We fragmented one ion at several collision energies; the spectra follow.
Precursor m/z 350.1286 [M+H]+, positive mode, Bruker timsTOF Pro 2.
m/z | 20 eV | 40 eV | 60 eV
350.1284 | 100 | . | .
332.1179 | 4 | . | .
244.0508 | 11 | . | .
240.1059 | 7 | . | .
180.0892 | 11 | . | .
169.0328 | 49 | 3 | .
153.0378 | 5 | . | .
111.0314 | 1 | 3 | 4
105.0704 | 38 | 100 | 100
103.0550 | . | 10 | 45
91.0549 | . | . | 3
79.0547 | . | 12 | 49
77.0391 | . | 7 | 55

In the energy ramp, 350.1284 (C15H20N5O3S+) starts as the base peak and 105.0704 (C8H9+) ends as it.
Question: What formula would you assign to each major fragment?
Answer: 180.0892 C7H10N5O+; 169.0328 C8H9O2S+; 105.0704 C8H9+; 103.0550 C8H7+; 77.0391 C6H5+
Question: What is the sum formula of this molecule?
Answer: C15H19N5O3S
Question: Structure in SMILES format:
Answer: Cc1ccc(S(=O)(=O)Nc2[nH]nnc2C(=O)N2CCCC2)c(C)c1
